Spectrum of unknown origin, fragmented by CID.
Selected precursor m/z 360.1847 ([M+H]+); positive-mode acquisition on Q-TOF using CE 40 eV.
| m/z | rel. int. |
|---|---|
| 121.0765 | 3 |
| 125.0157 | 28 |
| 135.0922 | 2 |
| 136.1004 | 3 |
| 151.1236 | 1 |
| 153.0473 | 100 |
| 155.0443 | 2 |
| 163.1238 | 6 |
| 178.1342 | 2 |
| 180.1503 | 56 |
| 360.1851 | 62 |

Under [M+H]+, neutral M equals 360.1847 - 1.0073 = 359.1774 Da.
Mass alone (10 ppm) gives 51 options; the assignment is C20H26ClN3O, error +2.7 ppm, RDBE 9.
Candidate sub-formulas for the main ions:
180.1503 C10H18N3+, loss of C10H9ClO
163.1238 C10H15N2+, loss of C10H12ClNO
153.0473 C9H10Cl+, loss of C11H17N3O
125.0157 C7H6Cl+, loss of C13H21N3O; chlorobenzyl
These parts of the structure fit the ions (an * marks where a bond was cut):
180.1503 *N1CCCC(Cc2nccn2C)C1
163.1238 *CCCC(C*)Cc1nccn1C
153.0473 *C(C)(C)c1cccc(Cl)c1
In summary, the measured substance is C1CCN(C(=O)C(C)(C)c2cccc(Cl)c2)CC1Cc1nccn1C, of composition C20H26ClN3O.
